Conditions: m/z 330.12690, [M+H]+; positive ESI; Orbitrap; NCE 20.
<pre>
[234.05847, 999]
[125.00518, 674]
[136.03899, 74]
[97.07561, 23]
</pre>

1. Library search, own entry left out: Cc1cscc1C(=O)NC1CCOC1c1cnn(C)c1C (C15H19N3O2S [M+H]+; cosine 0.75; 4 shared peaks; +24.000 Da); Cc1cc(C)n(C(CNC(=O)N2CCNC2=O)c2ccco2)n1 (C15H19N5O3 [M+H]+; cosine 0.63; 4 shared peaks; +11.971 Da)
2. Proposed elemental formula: C17H19N3O2S
3. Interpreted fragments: 234.05847 C12H12NO2S+, 136.03899 C7H6NO2+, 125.00518 C6H5OS+
4. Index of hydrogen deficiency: 10
5. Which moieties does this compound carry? amide; furan; thiophene; pyrazole
6. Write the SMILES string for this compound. Cc1csc(C(=O)NCC(c2ccco2)n2nc(C)cc2C)c1
